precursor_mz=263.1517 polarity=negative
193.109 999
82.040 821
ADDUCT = [M-H]-
FORMULA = C13H20N4O2
FRAGMENTS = 193.109 C9H13N4O-, 82.040 C3H4N3-
GROUPS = amide, piperidine, pyrazole
SMILES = C1CCCC(C(=O)Nc2cc[nH]n2)N1C(=O)CCC
INSTRUMENT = Bruker timsTOF Pro 2
COLLISION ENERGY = 40 eV
CCS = 173.1
